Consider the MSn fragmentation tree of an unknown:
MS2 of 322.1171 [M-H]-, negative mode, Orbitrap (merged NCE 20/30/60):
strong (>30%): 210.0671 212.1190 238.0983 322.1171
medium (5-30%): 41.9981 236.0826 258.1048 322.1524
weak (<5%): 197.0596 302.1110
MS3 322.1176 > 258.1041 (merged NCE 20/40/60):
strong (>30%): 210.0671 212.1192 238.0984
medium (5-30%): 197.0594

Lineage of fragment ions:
C16H15F3N3O- -(C2H2F2)-> C14H13FN3O-
Formula: C16H16F3N3O
Smiles: O=C(CC(F)(F)F)Nc1cccc(-c2cn3c(n2)CCCC3)c1
